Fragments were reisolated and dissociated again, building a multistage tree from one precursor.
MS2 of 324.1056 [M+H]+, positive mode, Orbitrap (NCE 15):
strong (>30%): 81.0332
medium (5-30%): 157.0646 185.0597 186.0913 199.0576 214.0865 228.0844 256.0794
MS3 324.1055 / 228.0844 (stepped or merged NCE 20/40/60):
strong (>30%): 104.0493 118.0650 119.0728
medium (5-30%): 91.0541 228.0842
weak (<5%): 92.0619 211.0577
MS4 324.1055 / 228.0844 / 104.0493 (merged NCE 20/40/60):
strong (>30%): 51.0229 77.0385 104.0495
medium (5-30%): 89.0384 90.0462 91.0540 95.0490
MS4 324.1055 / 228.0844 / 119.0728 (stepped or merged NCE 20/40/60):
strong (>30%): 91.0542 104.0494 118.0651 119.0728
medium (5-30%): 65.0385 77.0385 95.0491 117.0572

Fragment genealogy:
C19H18NO2S+, minus C5H4O2 gives C14H14NS+, minus C7H8S gives C7H6N+
C19H18NO2S+, minus C5H4O2 gives C14H14NS+, minus C6H5S gives C8H9N+
MolecularFormula: C19H17NO2S. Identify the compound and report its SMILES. O=C(NCc1ccco1)C(Sc1ccccc1)c1ccccc1.
